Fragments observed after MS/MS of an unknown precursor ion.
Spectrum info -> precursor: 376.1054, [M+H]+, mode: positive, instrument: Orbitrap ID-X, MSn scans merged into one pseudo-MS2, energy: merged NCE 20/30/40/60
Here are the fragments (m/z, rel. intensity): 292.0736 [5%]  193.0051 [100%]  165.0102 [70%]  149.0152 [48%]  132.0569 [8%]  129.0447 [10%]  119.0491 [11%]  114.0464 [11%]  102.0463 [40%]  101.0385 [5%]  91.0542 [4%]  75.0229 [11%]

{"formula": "C18H18ClN3O4", "smiles": "COC1CC(c2nnc(C)o2)N(C(=O)C2=Cc3cc(Cl)ccc3OC2)C1"}
